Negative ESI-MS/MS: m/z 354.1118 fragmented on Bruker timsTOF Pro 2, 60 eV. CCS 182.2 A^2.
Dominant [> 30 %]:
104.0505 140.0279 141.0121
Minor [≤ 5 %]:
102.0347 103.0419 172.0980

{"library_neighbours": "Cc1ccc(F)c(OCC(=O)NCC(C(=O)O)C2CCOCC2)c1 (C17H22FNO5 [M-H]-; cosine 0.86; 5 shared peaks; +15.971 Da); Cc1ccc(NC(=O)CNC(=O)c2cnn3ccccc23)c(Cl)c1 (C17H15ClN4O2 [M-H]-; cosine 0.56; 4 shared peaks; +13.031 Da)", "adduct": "[M-H]-", "formula": "C17H22ClNO5", "smiles": "Cc1ccc(Cl)c(OCC(=O)NCC(C(=O)O)C2CCOCC2)c1", "name": "3-[2-(2-chloro-5-methylphenoxy)acetamido]-2-(oxan-4-yl)propanoic acid"}
